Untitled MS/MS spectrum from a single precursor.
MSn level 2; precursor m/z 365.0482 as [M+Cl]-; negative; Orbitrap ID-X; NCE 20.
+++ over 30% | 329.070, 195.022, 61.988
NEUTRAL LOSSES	ClH (hydrogen chloride) to 329.070
FORMULA	C15H14N4O3S
SMILES	Cn1c(=O)c2cc(C(=O)NCc3cccnc3)sc2n(C)c1=O
